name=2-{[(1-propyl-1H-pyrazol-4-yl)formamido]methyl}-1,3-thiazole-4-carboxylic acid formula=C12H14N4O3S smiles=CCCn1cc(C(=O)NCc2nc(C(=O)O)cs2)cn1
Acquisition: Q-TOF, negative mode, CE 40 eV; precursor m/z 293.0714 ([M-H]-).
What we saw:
{"peak_list": [[70.984, 18], [71.992, 11], [97.995, 6], [107.061, 11, "C6H7N2-"], [109.078, 5, "C6H9N2-"], [109.994, 3, "C4H2N2S-"], [111.002, 32, "C4H3N2S-"], [112.010, 69], [113.018, 100, "C4H5N2S-"], [134.072, 4, "C7H8N3-"], [138.996, 3, "C5H3N2OS-"], [146.035, 4], [147.044, 3], [162.997, 8], [165.000, 17], [176.083, 4], [190.096, 3], [207.046, 2], [208.055, 26]]}
Ion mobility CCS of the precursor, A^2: 166.7
